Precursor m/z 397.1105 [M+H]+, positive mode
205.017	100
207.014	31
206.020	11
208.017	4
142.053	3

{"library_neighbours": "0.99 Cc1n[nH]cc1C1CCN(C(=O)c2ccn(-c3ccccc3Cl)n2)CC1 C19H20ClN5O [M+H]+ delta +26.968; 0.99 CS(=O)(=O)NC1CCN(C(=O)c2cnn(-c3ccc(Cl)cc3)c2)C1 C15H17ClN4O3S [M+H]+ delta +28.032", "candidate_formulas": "C12H24ClF2N2O6P (+0.9 ppm), C17H21ClN4O3S (+2.4 ppm), C10H20F3N4O7P (+2.7 ppm), C23H22ClO2P (-3.5 ppm), C11H22ClN8O2PS (+5.0 ppm); 198 CHNOPSFCl formulas within 10 ppm", "formula": "C17H21ClN4O3S", "rdbe": "9", "name": "N-({1-[1-(2-chlorophenyl)-1H-pyrazole-3-carbonyl]piperidin-4-yl}methyl)methanesulfonamide", "smiles": "CS(=O)(=O)NCC1CCN(C(=O)c2ccn(-c3ccccc3Cl)n2)CC1", "instrument": "Bruker timsTOF Pro 2", "collision_energy": "40 eV", "ccs": "193.1"}
